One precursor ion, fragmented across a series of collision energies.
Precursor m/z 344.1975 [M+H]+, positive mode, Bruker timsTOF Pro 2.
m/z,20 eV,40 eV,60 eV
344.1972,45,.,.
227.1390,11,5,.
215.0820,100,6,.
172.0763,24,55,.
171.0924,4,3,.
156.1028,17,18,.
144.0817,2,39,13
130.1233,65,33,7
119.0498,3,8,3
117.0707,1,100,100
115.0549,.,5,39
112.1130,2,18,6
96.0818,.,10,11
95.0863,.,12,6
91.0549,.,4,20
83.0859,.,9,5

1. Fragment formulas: 215.0820 C12H11N2O2+; 172.0763 C11H10NO+; 156.1028 C8H14NO2+; 144.0817 C10H10N+; 130.1233 C7H16NO+; 112.1130 C7H14N+; 96.0818 C6H10N+; 95.0863 C7H11+
2. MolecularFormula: C19H25N3O3
3. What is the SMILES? Cc1ccc(-c2nc(CNC(=O)N3CCC(C)(CO)CC3)co2)cc1
